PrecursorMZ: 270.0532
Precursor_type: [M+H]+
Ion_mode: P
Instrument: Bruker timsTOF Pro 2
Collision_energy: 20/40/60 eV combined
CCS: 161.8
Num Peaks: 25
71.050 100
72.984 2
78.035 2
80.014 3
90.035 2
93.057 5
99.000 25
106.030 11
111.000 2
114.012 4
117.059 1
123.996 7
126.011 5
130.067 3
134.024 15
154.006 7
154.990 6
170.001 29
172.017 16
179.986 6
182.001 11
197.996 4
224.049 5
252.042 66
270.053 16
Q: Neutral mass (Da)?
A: 269.0455
Q: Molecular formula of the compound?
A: C12H12ClNO4
Q: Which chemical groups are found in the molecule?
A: carboxylic acid, amide, benzene ring, aryl chloride
Q: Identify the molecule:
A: 2-chloro-5-[(2S)-oxolane-2-amido]benzoic acid
Q: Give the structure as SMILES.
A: O=C(O)c1cc(NC(=O)C2CCCO2)ccc1Cl
